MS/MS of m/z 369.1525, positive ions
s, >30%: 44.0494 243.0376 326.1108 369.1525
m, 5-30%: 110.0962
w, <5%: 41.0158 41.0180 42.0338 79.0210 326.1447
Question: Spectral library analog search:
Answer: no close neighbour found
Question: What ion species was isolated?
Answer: [M+H]+
Question: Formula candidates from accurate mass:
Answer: C19H25FO4S (-1.5 ppm), C14H25F5O3S (+2.1 ppm), C17H19F3N4O2 (-2.1 ppm), C12H25N4O7P (-2.3 ppm), C18H23F2N2O2P (-3.5 ppm); 46 CHNOPSFCl formulas within 5 ppm
Question: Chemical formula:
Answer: C17H19F3N4O2
Question: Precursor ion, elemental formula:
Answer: C17H20F3N4O2+
Question: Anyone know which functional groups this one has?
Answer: amide; tertiary amine; benzene ring; imidazole; trifluoromethyl
Question: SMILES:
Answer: n1(CC(F)(F)F)c(=O)[nH]c2cc(C(=O)NCC3=CCN(C)CC3)ccc21
Question: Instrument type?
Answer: Orbitrap ID-X
Question: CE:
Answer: NCE 20%
